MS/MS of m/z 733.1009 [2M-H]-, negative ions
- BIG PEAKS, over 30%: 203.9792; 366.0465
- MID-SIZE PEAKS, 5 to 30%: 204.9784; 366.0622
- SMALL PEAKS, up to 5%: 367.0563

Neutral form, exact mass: 367.0548
Which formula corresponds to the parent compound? C16H17NO5S2
Putative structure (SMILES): OC(=O)C(C)(CNC(=O)c1ccc(S(C)(=O)=O)s1)c1ccccc1
Which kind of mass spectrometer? Bruker timsTOF Pro 2
Energy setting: 40 eV
CCS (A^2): 248.4
